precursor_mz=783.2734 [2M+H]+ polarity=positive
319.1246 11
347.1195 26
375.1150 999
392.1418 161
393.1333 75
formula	C22H18FN3O3
smiles	NC(=O)c1cccc(Oc2ccc(NC(=O)C3CC3c3ccc(F)cc3)cn2)c1
name	3-({5-[(1R,2R)-2-(4-fluorophenyl)cyclopropaneamido]pyridin-2-yl}oxy)benzamide
instrument	Bruker timsTOF Pro 2
collision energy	60 eV
ccs	275.9
